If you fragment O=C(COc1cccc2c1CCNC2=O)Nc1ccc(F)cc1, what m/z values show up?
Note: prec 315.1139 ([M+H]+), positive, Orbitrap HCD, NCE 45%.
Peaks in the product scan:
105.0696 = 56; 109.0446 = 37
110.0524 = 53; 121.0646 = 16
124.0555 = 100; 130.0649 = 16
133.0646 = 58; 145.0521 = 18
146.0599 = 15; 152.0504 = 27
153.0583 = 12; 161.0469 = 24
162.0548 = 24; 164.0704 = 18
176.0705 = 88; 315.1144 = 11
